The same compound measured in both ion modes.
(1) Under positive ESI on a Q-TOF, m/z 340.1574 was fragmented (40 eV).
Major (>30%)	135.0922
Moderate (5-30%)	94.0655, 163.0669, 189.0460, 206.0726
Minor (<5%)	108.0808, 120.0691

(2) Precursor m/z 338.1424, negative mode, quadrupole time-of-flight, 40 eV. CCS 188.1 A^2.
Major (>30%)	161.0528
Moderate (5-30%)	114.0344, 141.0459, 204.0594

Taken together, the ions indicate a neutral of 339.1501 from 340.1574 as [M+H]+, 339.1497 from 338.1424 as [M-H]-.
FORMULA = C18H18FN5O
FRAGMENTS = from the [M+H]+ precursor, 206.0726 C10H9FN3O+, 189.0460 C10H6FN2O+, 163.0669 C9H8FN2+, 135.0922 C8H11N2+, 94.0655 C6H8N+
SMILES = Cn1ncc2c1CCCC2NC(=O)c1ccc(-n2cccn2)c(F)c1
